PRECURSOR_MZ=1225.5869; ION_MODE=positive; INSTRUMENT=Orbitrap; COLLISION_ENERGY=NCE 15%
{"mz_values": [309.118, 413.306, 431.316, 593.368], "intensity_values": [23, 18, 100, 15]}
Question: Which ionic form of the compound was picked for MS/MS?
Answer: [M+H]+
Question: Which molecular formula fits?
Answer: C57H92O28
Question: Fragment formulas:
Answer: 593.368 C33H53O9+, 309.118 C12H21O9+
Question: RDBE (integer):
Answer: 12
Question: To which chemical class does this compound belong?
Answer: Steroids and steroid derivatives / Steroidal glycosides
Question: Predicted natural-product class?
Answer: Terpenoids / Steroids
Question: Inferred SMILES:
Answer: CC1OC(OC2C(CO)OC(OC3CCC4(C)C(=CCC5C4CCC4(C)C5CC5OC6(CCC(C)(COC7OC(CO)C(O)C(O)C7O)O6)C(C)C54)C3)C(OC3OC(CO)C(O)C(OC4OC(CO)C(O)C(O)C4O)C3O)C2O)C(O)C(O)C1O
